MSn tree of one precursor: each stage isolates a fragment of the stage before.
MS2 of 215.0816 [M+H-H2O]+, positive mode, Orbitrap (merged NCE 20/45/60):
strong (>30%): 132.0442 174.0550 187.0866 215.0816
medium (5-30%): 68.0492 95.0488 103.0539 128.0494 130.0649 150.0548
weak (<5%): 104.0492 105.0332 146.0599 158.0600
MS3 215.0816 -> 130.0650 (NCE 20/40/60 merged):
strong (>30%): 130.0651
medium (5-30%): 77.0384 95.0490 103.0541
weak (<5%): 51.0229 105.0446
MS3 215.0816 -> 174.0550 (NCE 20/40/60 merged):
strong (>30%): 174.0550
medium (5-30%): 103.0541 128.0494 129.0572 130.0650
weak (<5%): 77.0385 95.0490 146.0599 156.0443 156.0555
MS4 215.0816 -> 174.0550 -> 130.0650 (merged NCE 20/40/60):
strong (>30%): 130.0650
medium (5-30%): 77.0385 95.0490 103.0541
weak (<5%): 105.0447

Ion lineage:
C12H11N2O2+ -(C2H3N)-> C10H8NO2+ -(CO2)-> C9H8N+
formula	C12H12N2O3
smiles	Cn1c(CCC(=O)O)nc2ccccc2c1=O
